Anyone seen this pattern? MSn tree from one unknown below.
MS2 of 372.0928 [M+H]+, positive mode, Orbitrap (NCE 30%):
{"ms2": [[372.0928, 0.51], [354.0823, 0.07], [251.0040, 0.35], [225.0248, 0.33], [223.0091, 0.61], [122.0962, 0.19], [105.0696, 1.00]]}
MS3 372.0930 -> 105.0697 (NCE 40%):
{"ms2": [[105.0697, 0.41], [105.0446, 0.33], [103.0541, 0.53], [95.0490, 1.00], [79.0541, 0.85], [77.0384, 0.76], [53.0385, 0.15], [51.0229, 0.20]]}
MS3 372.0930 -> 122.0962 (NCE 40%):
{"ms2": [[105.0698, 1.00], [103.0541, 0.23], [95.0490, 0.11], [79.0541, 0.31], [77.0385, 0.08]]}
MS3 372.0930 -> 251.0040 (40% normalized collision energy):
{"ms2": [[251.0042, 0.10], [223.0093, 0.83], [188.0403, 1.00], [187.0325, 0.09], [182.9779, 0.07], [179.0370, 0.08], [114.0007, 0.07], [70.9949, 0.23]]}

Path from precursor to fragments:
C19H19ClN3OS+ -(C11H10ClN3OS)-> C8H9+
C19H19ClN3OS+ -(C11H7ClN2OS)-> C8H12N+
C19H19ClN3OS+ -(C8H11N)-> C11H8ClN2OS+
{"formula": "C19H18ClN3OS", "smiles": "O=C(Cc1csc(Nc2cccc(Cl)c2)n1)NCCc1ccccc1"}
